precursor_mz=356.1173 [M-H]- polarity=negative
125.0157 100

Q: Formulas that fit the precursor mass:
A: C19H20ClN3O2 (+0.5 ppm), C13H21F2NO8 (+2.9 ppm), C13H24FNO7S (-3.3 ppm), C17H19N5O2S (-3.8 ppm), C12H19N7O4S (+7.4 ppm); 72 CHNOPSFCl formulas within 10 ppm
Q: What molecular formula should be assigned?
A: C19H20ClN3O2
Q: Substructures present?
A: amide; lactam; benzene ring; pyridine; aryl chloride
Q: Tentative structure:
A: CN1C(=O)CC(CNC(=O)Cc2ccccc2Cl)C1c1cccnc1
Q: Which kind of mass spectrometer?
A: Bruker timsTOF Pro 2
Q: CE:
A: 40 eV
Q: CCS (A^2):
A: 182.9
